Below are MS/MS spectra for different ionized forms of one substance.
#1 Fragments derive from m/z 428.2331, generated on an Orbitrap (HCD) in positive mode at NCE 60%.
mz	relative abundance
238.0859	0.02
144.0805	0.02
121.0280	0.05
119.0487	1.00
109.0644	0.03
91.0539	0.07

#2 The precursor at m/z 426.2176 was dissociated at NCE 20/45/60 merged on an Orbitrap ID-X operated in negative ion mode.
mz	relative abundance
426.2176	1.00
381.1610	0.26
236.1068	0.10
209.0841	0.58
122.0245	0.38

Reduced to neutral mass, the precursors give 427.2258 from 428.2331 as [M+H]+; 427.2249 from 426.2176 as [M-H]-.
Question: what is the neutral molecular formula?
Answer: C27H29N3O2
Question: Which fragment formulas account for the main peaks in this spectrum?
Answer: from the [M-H]- precursor, 381.1610 C25H21N2O2-; 236.1068 C16H14NO-; 209.0841 C14H11NO-
Question: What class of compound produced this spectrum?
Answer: Benzene and substituted derivatives / Anilides
Question: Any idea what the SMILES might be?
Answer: Cc1ccccc1C(=O)Nc1ccc(C(=O)N2CCCC(N(C)C)c3ccccc32)cc1
Question: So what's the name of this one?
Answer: Mozavaptan
